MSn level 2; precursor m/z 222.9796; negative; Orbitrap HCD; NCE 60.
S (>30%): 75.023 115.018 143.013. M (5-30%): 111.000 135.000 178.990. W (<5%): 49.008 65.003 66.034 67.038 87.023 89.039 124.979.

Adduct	[M-H]-
Formula	C10H5ClO4
Smiles	O=C(O)c1cc(=O)c2ccc(Cl)cc2o1
